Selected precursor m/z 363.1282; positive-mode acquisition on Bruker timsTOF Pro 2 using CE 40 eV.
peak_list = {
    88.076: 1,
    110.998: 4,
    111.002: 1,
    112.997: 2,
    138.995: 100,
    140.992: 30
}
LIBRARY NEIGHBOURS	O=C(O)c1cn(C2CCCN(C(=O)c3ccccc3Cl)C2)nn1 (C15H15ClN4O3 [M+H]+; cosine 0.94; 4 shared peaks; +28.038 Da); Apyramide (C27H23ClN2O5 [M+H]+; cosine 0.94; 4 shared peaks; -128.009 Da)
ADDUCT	[M+H]+
CANDIDATE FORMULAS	C13H24F2O7S (-0.4 ppm), C19H23ClN2OS (-2.9 ppm), C19H20ClFN2O2 (+3.3 ppm); 106 CHNOPSFCl formulas within 10 ppm
FORMULA	C19H20ClFN2O2
PRECURSOR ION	C19H21ClFN2O2+
FRAGMENTS	138.995 C7H4ClO+
SMILES	O=C(NCC(c1ccc(F)cc1)N1CCOCC1)c1ccccc1Cl
NAME	2-chloro-N-[2-(4-fluorophenyl)-2-(morpholin-4-yl)ethyl]benzamide
